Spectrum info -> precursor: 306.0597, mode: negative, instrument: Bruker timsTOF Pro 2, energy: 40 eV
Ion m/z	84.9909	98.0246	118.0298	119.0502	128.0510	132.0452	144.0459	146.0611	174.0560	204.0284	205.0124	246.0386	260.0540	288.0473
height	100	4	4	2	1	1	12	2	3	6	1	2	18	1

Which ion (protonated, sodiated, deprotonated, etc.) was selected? [M-H]-
Neutral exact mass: 307.0668
Which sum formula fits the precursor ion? C12H11F3NO5-
What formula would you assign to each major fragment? 260.0540 C11H9F3NO3-; 204.0284 C8H5F3NO2-; 144.0459 C9H6NO-; 98.0246 C4H4NO2-; 84.9909 CF3O-
State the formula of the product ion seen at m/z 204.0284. C8H5F3NO2-
What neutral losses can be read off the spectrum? CH2O2 (formic acid (or H2O + CO)) to 260.0540
Deduce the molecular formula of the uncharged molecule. C12H12F3NO5
RDBE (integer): 6
What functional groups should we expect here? carboxylic acid, amide, alcohol, benzene ring, trifluoromethyl
Can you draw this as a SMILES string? CC(O)(CNC(=O)c1cccc(OC(F)(F)F)c1)C(=O)O
